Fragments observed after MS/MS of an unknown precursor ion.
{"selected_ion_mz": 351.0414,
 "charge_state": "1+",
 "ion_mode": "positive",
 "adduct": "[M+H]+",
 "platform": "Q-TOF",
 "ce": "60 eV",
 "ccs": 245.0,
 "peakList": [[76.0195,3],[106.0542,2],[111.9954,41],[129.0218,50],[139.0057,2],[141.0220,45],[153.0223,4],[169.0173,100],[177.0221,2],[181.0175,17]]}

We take [M+H]+, so the intact neutral weighs 351.0414 - 1.0073 = 350.0341 Da.
Accurate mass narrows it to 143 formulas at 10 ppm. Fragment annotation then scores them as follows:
C18H7FN2O5 +0.6 ppm, 100%
C9H9F3N8S2 -0.7 ppm, 100%
C15H12Cl2N4O2 +1.1 ppm, 100%
Fragment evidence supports C15H12Cl2N4O2 and C18H7FN2O5 equally; accepted formula C15H12Cl2N4O2 at +1.1 ppm with RDBE 11.
Product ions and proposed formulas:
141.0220 C6H6ClN2+, loss of C9H7ClN2O2
129.0218 C5H6ClN2+, loss of C10H7ClN2O2
111.9954 C5H3ClN+, loss of C10H10ClN3O2
The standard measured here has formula C15H12Cl2N4O2 and structure N(C(=O)C1CC1C(=O)Nc1ncccc1Cl)c1ncccc1Cl.
